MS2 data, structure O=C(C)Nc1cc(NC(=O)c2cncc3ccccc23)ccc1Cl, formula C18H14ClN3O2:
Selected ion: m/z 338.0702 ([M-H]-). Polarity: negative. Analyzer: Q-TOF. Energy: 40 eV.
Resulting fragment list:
STRONG (30-100%) at m/z 167.0015 128.0502.
MEDIUM (5-30%) at m/z 338.0710 209.0122 173.0348 101.0394.
WEAK (0-5%) at m/z 296.0604 260.0841.
Ion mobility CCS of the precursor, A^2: 192.8
